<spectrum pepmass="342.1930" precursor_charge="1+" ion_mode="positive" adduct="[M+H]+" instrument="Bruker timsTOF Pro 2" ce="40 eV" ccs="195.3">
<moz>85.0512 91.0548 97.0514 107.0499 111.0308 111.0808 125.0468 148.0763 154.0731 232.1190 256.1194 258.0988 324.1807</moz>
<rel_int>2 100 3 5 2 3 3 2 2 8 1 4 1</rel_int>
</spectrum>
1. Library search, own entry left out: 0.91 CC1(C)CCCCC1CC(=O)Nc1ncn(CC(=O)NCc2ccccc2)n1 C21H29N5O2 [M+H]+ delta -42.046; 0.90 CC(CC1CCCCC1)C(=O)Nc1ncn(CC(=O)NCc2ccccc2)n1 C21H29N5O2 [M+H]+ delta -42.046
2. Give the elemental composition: C18H23N5O2
3. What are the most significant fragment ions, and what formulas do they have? 258.0988 C12H12N5O2+, 232.1190 C11H14N5O+, 111.0808 C7H11O+, 107.0499 C7H7O+, 91.0548 C7H7+
4. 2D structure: c1cccc(CNC(=O)Cn2cnc(NC(=O)CC(C)C3CC3)n2)c1
